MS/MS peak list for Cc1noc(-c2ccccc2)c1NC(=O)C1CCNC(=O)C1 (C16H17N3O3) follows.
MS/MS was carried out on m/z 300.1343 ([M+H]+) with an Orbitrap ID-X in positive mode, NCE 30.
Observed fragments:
Peak m/z	abundance [%]
98.060	55
105.033	77
126.054	100
130.065	33
147.091	18
158.060	24
160.075	13
175.086	14
